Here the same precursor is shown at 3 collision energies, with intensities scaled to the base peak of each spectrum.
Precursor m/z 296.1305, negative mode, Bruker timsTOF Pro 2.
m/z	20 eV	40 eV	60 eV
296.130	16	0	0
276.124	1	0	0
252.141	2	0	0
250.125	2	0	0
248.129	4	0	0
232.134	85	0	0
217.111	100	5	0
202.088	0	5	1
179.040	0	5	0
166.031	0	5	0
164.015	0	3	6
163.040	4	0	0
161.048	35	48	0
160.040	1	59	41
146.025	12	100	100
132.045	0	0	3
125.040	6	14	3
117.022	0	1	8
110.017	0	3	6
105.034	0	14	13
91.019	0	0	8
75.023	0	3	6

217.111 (C13H15NO2-) dominates at low energy and 146.025 (C8H4NO2-) at high energy.
Q: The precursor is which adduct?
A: [M-H]-
Q: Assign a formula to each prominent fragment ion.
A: 232.134 C14H18NO2-, 217.111 C13H15NO2-, 161.048 C9H7NO2-, 160.040 C9H6NO2-, 146.025 C8H4NO2-, 105.034 C7H5O-
Q: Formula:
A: C15H20FNO4
Q: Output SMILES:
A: COc1ccc(C(=O)N(CC(=O)O)CC(C)(C)C)c(F)c1
